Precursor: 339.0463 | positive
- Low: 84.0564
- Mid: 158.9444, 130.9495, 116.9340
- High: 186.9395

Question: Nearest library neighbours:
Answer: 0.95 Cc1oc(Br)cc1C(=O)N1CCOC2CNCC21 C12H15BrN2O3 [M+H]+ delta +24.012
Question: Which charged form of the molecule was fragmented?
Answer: [M+H]+
Question: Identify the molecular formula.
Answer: C13H15BrN4O2
Question: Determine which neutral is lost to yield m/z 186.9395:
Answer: C7H12N4
Question: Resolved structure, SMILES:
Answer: Cc1oc(Br)cc1C(=O)N1CCCC1c1nncn1C
Question: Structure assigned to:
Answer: 3-[1-(5-bromo-2-methylfuran-3-carbonyl)pyrrolidin-2-yl]-4-methyl-4H-1,2,4-triazole
Question: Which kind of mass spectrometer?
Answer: Bruker timsTOF Pro 2
Question: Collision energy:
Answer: 60 eV
Question: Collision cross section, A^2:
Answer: 172.1
